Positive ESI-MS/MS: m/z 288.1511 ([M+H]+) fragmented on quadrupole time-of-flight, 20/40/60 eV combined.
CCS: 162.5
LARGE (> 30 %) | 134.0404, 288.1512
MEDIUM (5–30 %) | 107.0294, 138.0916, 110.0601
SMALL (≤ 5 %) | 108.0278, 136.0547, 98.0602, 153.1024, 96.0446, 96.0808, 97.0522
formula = C16H18FN3O
smiles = CN1CC2C(CCCN2Cc2ccc(F)cc2C#N)C1=O
name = 2-{[(4aR,7aS)-6-methyl-5-oxo-octahydro-1H-pyrrolo[3,4-b]pyridin-1-yl]methyl}-5-fluorobenzonitrile
